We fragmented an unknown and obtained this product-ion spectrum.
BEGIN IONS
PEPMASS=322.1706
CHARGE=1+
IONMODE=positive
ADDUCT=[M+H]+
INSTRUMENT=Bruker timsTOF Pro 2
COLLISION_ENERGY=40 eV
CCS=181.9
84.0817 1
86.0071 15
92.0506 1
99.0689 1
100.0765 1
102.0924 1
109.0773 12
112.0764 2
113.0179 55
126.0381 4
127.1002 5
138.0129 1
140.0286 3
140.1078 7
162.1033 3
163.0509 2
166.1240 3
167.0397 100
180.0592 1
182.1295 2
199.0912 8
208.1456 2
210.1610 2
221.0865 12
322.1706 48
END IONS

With [M+H]+ as the ion type, we get M = 322.1706 - 1.0073 = 321.1633.
26 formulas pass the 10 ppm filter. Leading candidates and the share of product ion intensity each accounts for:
C12H24FN5O2S -0.5 ppm, 99%
C13H28N3O2PS -2.1 ppm, 98%
C14H28ClN3OS -2.6 ppm, 96%
C15H23N5OS +3.1 ppm, 100%
Result: C15H23N5OS explains the most MS/MS signal at +3.1 ppm, RDBE 7.
Peak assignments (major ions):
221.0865 C10H13N4S+, loss of C5H11NO
167.0397 C6H7N4S+, loss of C9H17NO
140.1078 C8H14NO+, loss of C7H10N4S
140.0286 C5H6N3S+, loss of C10H18N2O
109.0773 C6H9N2+, loss of C9H15N3OS
Fragment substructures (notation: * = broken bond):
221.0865 *C1CCN(c2nn3cc(C)nc3s2)CC1
140.0286 *c1nn2cc(C)nc2s1
Pretty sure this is Cc1cn2nc(N3CCC(N4CCOC(C)C4)CC3)sc2n1 - formula checks out as C15H23N5OS.
